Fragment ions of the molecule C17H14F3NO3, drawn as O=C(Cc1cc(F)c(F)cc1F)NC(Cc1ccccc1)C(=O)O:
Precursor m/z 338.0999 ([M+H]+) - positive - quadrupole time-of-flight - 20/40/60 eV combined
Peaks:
BIG PEAKS (30-100%): m/z 120.081
MID-SIZE PEAKS (5-30%): m/z 145.026,103.055,292.095,166.087
SMALL PEAKS (0-5%): m/z 77.039,93.071
CCS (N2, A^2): 167.0
